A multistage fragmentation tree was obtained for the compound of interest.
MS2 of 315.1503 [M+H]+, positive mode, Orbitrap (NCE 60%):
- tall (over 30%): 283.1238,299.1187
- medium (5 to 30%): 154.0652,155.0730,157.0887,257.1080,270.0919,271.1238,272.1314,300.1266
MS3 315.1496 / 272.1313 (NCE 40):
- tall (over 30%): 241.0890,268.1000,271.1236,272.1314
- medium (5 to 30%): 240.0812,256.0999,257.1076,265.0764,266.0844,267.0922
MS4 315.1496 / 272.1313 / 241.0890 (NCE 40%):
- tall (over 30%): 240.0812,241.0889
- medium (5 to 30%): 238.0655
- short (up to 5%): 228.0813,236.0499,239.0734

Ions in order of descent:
C21H19N2O+, minus C2H3O gives C19H16N2+, minus CH5N gives C18H11N+
formula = C21H18N2O
name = MAZ51
smiles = CN(C)c1ccc(C=C2C(=O)Nc3ccccc32)c2ccccc12
